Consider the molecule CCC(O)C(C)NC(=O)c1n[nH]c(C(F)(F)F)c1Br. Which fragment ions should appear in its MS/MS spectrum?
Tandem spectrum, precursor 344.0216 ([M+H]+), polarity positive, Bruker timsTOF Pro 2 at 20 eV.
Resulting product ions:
intense (over 30%): 257.949 [C5H4BrF3N3O+] 326.011 [C10H12BrF3N3O+]. moderate (5 to 30%): 240.917 240.922 [C5HBrF3N2O+].
Collision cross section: 160.8
